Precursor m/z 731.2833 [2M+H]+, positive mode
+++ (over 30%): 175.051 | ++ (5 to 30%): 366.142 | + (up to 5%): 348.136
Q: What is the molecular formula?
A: C20H19N3O4
Q: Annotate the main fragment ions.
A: 175.051 C9H7N2O2+
Q: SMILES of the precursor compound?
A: c1ccccc1C1CN(C(=O)c2ccc3[nH]c(=O)n(C)c3c2)CC1C(=O)O
Q: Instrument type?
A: Bruker timsTOF Pro 2
Q: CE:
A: 60 eV
Q: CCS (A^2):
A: 265.5
